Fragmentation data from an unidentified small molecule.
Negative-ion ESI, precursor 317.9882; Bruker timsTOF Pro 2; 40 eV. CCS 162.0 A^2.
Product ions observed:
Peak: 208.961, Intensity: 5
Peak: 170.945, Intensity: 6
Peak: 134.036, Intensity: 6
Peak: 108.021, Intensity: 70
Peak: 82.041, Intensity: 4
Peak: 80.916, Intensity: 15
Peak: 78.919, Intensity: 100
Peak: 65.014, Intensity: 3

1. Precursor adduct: [M-H]-
2. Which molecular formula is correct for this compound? C13H10BrN3O2
3. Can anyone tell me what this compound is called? 6-bromo-N-(1H-pyrazol-3-yl)-2H-chromene-3-carboxamide
4. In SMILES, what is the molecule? O=C(Nc1cc[nH]n1)C1=Cc2cc(Br)ccc2OC1
